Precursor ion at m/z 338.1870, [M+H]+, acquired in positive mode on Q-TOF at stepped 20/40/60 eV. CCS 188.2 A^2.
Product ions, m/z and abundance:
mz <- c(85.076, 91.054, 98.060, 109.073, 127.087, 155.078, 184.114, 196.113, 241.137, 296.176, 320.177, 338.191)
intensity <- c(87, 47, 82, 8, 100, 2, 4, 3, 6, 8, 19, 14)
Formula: C20H23N3O2
Smiles: O=C1CCN(CC(=O)N(Cc2ccccc2)c2ccccc2)CCN1
